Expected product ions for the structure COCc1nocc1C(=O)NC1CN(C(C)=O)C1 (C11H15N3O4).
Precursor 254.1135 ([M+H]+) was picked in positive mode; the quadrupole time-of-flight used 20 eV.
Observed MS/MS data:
mass_to_charge = { 182.093, 254.115, 110.024, 152.082, 166.062, 165.066, 224.104, 208.072, 183.077, 180.078, 194.093, 127.087, 140.035, 167.046, 116.071, 153.066 };
h = { 100, 99, 71, 57, 54, 52, 50, 48, 46, 43, 30, 22, 20, 18, 18, 14 };
CCS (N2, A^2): 150.8
